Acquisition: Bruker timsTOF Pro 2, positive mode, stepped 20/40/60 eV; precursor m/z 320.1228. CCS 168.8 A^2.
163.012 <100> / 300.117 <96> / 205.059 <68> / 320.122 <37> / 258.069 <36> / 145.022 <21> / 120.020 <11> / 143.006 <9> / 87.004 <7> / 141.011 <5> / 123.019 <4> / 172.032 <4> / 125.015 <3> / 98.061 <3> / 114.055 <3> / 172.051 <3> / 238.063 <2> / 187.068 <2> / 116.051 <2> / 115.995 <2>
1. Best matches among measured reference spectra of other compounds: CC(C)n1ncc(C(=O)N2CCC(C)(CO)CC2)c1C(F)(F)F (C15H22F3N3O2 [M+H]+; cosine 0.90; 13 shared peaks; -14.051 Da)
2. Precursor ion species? [M+H]+
3. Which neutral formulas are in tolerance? C13H16F3N3O3 (+3.6 ppm), C16H15F2N3O2 (+7.2 ppm), C11H24F2NO3PS (-8.6 ppm); 50 CHNOPSFCl formulas within 10 ppm
4. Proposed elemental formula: C13H16F3N3O3
5. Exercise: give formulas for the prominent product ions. 300.117 C13H16F2N3O3+; 205.059 C8H8F3N2O+; 163.012 C5H2F3N2O+
6. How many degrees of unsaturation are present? 6
7. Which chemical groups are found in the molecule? carboxylic acid, amide, pyrrolidine, pyrazole, trifluoromethyl
8. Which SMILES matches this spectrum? n1cc(C(=O)N2CCC(C(=O)O)C2)c(C(F)(F)F)n1C(C)C
